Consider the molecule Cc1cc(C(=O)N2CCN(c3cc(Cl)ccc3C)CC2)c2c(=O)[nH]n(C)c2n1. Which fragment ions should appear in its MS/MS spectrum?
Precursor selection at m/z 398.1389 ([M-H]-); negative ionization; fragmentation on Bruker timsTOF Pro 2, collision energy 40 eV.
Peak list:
strong (>30%): 231.0888 [C11H11N4O2-] 147.0442 216.0652 162.0675 [C8H8N3O-]
medium (5-30%): 140.0278 [C7H7ClN-] 329.0808 311.0707 166.0065
Ion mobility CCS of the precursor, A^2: 201.5
